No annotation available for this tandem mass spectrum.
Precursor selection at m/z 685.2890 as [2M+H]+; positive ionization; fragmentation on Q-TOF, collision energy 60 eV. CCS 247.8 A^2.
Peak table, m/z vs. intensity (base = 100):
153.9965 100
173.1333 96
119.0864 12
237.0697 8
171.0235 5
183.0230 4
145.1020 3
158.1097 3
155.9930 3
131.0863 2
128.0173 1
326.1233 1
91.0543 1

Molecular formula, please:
C19H22N2O2S
Elucidated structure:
C1CCN(C(=O)c2cc(C(N)=O)cs2)C(c2cccc(C)c2C)C1
Can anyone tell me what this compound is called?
5-[2-(2,3-dimethylphenyl)piperidine-1-carbonyl]thiophene-3-carboxamide
